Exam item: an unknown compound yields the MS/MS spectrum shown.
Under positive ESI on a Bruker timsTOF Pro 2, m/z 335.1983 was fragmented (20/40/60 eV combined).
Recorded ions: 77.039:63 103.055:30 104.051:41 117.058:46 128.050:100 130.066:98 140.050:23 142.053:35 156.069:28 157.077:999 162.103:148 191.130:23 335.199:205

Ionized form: [M+H]+. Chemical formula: C19H22N6. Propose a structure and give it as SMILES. c1ccccc1-n1cc(CNCC2CCCN2c2cccnn2)cn1.
